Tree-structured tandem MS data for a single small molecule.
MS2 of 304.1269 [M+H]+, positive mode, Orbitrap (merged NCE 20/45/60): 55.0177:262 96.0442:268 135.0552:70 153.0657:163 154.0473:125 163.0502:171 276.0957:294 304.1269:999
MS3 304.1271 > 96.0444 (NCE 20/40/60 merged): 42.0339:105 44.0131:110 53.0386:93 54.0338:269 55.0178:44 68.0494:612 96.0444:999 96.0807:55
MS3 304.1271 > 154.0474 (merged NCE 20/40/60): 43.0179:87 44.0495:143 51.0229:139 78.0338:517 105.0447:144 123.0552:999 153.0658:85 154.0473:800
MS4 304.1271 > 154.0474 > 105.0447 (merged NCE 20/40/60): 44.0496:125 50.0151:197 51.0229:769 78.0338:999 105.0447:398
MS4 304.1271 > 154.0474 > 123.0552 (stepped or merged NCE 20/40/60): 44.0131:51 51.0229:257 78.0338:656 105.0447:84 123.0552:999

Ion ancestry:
C13H17F3N3O2+ -(C8H10N2O)-> C5H7F3NO+
FORMULA	C13H16F3N3O2
SMILES	C(N(C)C(=O)Cn1cnc(C2CCC2)cc1=O)C(F)(F)F
